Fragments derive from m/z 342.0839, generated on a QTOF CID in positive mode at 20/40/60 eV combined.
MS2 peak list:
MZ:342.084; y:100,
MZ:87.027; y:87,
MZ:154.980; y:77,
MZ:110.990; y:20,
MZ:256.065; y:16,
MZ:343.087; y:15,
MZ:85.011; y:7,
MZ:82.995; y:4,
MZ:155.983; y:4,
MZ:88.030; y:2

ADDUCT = [M+H]+
FORMULA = C15H19NO4S2
SMILES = O=C(O)c1ccc(C(=O)N(CC2CCCO2)C2CCSC2)s1
NAME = 5-{[(oxolan-2-yl)methyl](thiolan-3-yl)carbamoyl}thiophene-2-carboxylic acid
